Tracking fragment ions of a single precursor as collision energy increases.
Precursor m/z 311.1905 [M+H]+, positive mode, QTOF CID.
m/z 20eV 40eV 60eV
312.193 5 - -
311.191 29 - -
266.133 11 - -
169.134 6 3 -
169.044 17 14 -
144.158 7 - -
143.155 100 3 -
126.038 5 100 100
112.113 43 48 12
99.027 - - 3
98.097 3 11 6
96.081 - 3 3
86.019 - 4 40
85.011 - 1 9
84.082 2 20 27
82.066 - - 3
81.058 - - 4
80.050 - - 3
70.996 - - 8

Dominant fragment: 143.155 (C8H19N2+) at low energy, 126.038 (C6H8NS+) at high energy.
Fragments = 266.133 C13H20N3OS+, 169.044 C7H9N2OS+, 143.155 C8H19N2+, 126.038 C6H8NS+, 112.113 C7H14N+, 98.097 C6H12N+, 84.082 C5H10N+
Formula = C15H26N4OS
Smiles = Cc1nc(CNC(=O)N(C)CC2(N(C)C)CCC2)sc1C
